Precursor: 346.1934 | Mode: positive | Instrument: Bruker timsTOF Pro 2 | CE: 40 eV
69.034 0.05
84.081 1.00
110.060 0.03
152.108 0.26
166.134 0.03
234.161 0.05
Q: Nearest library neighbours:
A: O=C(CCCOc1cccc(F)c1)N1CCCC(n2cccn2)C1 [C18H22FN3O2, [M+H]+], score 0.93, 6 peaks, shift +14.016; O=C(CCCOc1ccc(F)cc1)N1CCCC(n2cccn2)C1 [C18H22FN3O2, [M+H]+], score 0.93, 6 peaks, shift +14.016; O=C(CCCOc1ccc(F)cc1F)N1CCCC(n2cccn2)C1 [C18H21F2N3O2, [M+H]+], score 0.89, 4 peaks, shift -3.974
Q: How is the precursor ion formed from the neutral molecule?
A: [M+H]+
Q: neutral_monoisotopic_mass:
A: 345.1853
Q: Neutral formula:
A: C19H24FN3O2
Q: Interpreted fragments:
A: 84.081 C5H10N+; 69.034 C4H5O+
Q: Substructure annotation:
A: amide; benzene ring; piperidine; pyrazole; aryl fluoride
Q: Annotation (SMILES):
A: n1(C2CCCN(C(=O)CCCOc3cccc(F)c3)C2)cc(C)cn1
